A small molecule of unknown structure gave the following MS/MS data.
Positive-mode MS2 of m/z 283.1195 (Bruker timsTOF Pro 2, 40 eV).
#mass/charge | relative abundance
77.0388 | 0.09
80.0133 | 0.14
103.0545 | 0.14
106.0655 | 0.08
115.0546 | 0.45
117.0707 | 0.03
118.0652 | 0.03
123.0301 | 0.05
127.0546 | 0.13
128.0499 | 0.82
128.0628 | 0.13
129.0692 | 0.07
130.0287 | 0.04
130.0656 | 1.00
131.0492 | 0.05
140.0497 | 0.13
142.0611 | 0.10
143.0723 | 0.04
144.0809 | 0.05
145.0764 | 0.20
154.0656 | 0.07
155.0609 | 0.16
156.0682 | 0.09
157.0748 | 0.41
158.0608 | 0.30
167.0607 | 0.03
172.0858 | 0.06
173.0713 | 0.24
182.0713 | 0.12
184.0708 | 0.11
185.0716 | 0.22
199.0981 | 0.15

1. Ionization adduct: [M+H]+
2. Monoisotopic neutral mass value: 282.1117
3. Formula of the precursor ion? C15H15N4O2+
4. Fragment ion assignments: 185.0716 C11H9N2O+, 173.0713 C10H9N2O+, 157.0748 C10H9N2+, 155.0609 C10H7N2+, 145.0764 C9H9N2+
5. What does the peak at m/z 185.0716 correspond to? C11H9N2O+
6. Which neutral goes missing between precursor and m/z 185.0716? C4H6N2O
7. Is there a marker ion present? 77.0388 = phenyl
8. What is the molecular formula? C15H14N4O2
9. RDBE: 11
10. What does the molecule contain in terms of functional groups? benzene ring
11. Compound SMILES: o1nc(Cn2nc(-c3ccccc3)ccc2=O)nc1CC
